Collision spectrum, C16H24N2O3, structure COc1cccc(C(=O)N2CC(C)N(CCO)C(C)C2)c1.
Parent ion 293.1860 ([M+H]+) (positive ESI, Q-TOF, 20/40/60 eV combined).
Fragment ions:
mz,intensity,formula
135.045,100,C8H7O2+
293.186,83,C16H25N2O3+
107.049,52,C7H7O+
77.039,43,C6H5+
236.129,40,C13H18NO3+
232.133,31,C14H18NO2+
92.026,26,C6H4O+
192.102,13,C11H14NO2+
79.054,5,C6H7+
179.071,4,
102.091,3,C5H12NO+
141.139,2,C8H17N2+
275.175,2,C16H23N2O2+
